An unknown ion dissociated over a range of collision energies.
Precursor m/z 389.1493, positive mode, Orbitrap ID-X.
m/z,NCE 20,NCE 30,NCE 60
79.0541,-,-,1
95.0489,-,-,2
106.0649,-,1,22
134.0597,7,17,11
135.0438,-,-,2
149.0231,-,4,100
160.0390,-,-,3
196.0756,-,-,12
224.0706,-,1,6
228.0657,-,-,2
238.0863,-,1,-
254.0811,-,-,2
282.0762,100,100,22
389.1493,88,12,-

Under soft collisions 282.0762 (C16H12NO4+) leads; under hard collisions 149.0231 (C8H5O3+) leads.
adduct	[M+H]+
fragments	282.0762 C16H12NO4+; 196.0756 C13H10NO+; 149.0231 C8H5O3+; 134.0597 C8H8NO+; 106.0649 C7H8N+
formula	C23H20N2O4
smiles	Cc1ccc(C(=O)N(C)c2ccccc2)cc1NC(=O)c1ccc2c(c1)OCO2
